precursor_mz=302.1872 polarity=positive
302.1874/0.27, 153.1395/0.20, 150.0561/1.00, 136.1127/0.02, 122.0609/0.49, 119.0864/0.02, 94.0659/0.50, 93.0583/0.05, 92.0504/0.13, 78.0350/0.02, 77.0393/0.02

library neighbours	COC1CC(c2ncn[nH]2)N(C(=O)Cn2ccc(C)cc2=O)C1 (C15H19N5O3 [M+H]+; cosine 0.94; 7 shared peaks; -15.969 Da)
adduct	[M+H]+
neutral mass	301.1790
formula	C17H23N3O2
smiles	Cc1ccn(Cc2nc(C3CC(C)CC(C)C3)no2)c(=O)c1
instrument	Bruker timsTOF Pro 2
collision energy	20/40/60 eV combined
ccs	177.5
